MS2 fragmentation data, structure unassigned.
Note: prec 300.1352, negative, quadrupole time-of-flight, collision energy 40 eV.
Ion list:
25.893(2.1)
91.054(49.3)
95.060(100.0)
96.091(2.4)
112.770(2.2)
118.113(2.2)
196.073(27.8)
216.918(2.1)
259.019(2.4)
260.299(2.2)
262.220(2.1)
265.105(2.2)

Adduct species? [M-H]-. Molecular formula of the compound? C16H19N3O3. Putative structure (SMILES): Cc1cc(C(=O)N(CCc2ccccc2)CC(=O)O)nn1C.
